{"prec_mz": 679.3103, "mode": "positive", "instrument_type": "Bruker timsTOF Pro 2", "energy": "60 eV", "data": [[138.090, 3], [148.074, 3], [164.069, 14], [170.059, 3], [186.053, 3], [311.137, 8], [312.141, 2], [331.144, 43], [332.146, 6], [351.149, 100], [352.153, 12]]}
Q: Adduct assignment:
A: [2M+Na]+
Q: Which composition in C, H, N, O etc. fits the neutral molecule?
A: C16H22F2N2O3
Q: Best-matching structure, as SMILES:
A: C1CCCC(O)C1NC(=O)NCCc1ccccc1OC(F)F
Q: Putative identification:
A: 1-{2-[2-(difluoromethoxy)phenyl]ethyl}-3-(2-hydroxycyclohexyl)urea
